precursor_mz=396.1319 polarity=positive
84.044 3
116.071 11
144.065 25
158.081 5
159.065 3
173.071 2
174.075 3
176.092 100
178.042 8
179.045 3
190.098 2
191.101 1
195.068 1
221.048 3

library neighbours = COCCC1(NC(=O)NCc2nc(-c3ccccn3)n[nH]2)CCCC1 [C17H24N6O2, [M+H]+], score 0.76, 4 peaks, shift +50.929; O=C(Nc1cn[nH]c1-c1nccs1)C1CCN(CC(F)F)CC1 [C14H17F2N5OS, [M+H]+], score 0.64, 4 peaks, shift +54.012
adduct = [M+H]+
formula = C18H22ClN3O5
fragments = 221.048 C11H10ClN2O+; 179.045 C8H7N2O3+; 178.042 C10H9ClN+; 176.092 C7H14NO4+; 159.065 C7H11O4+; 158.081 C7H12NO3+; 144.065 C6H10NO3+; 116.071 C5H10NO2+
smiles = COC(=O)CCC(NC(=O)NCCc1c[nH]c2ccc(Cl)cc12)C(=O)OC
instrument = Orbitrap ID-X
collision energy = NCE 20
